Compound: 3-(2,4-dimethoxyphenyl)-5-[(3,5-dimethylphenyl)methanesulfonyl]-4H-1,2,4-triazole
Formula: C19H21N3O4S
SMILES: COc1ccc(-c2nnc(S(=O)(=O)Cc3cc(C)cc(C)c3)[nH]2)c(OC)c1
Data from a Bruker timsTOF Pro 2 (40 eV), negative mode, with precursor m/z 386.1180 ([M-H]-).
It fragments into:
Big peaks, over 30%: 148.041 188.047 [C9H6N3O2-]
Mid-size peaks, 5 to 30%: 66.010 [C2N3-] 133.017 134.024 146.025 160.041 371.094 [C18H17N3O4S-]
Ion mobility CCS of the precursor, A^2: 194.1
